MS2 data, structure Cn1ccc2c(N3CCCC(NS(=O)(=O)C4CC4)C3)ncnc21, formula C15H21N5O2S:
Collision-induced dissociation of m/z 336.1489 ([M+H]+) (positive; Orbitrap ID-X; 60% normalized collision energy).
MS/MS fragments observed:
56.049;5.9% C3H6N+|132.056;7.5% C7H6N3+|133.063;2.4% C7H7N3+|134.071;2.6% C7H8N3+
147.079;2.9%|149.082;6.0% C7H9N4+|161.082;53.3% C8H9N4+|162.090;3.3% C8H10N4+
173.082;9.7% C9H9N4+|175.098;4.7% C9H11N4+|176.106;3.4% C9H12N4+|186.090;3.2% C10H10N4+
187.098;100.0% C10H11N4+|200.106;3.7% C11H12N4+|201.113;3.4% C11H13N4+|215.129;83.3% C12H15N4+
